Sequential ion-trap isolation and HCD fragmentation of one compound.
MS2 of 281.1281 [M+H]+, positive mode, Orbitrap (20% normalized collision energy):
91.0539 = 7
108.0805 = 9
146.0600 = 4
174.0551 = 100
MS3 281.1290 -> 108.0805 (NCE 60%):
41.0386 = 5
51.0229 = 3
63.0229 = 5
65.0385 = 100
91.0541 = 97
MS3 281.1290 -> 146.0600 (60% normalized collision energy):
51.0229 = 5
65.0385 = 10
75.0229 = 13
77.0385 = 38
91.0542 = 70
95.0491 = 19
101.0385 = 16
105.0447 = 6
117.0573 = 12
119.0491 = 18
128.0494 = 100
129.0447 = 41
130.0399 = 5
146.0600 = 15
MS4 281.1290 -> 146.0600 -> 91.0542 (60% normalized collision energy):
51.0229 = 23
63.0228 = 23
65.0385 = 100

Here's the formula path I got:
C17H17N2O2+ -(C10H7NO2)-> C7H10N+
C17H17N2O2+ -(C8H9NO)-> C9H8NO+ -(C2HNO)-> C7H7+
formula: C17H16N2O2
class: Indoles and derivatives / Indolyl carboxylic acids and derivatives
smiles: O=C(O)C(NCc1ccccc1)c1c[nH]c2ccccc12
